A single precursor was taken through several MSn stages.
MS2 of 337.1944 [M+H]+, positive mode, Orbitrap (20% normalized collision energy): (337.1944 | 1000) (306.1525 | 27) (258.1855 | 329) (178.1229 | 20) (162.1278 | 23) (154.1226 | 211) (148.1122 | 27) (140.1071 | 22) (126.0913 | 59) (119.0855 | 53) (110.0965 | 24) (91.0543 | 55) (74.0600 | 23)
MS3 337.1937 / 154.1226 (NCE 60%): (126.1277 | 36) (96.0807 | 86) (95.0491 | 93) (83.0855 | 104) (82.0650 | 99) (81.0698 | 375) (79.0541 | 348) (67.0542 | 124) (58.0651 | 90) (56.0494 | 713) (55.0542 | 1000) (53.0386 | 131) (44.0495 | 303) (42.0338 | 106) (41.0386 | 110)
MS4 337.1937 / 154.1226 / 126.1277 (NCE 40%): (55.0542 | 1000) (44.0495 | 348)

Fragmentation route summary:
C18H29N2O2S+, minus C9H13NOS gives C9H16NO+, minus CO gives C8H16N+
{"formula": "C18H28N2O2S", "smiles": "CN=S1(=O)CCC2(CC1)CN(CC(C)c1ccccc1)CCO2"}
